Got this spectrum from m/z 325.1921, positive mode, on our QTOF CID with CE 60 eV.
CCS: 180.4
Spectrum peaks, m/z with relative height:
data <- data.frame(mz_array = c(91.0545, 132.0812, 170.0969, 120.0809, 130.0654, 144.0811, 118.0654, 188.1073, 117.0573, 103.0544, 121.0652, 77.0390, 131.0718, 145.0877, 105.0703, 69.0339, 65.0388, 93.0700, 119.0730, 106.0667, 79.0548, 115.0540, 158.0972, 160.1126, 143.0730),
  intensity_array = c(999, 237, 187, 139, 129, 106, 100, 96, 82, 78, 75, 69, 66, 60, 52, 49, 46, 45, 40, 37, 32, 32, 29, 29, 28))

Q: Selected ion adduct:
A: [M+H]+
Q: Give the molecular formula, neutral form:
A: C20H24N2O2
Q: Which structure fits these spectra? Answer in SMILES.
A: N(Cc1ccccc1OC)C(C)c1cccc(N2CCCC2=O)c1
